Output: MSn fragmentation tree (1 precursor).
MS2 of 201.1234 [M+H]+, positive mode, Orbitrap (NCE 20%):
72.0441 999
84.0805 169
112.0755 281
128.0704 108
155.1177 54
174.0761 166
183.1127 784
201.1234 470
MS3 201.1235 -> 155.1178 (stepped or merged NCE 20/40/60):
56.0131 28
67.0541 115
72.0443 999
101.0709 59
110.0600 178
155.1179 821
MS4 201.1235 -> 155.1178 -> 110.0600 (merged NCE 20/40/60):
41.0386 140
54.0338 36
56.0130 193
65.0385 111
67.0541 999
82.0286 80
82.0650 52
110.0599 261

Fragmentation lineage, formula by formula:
C9H17N2O3+ -(CH2O2)-> C8H15N2O+ -(C2H7N)-> C6H8NO+
{"formula": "C9H16N2O3", "smiles": "CN(C)C(=O)N1CCCC(C(=O)O)C1", "name": "1-(dimethylcarbamoyl)piperidine-3-carboxylic acid"}
